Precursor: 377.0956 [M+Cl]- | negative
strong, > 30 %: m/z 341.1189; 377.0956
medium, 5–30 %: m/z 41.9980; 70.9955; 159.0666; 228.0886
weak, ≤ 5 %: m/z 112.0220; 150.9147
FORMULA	C16H18N6OS
FRAGMENTS	341.1189 C16H17N6OS-; 228.0886 C11H10N5O-; 41.9980 CNO-
SMILES	n1cnc(NCCNC(=O)c2sc(C)nc2C)cc1-n1cccc1
INSTRUMENT	Orbitrap ID-X
COLLISION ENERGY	stepped or merged NCE 15/20/60
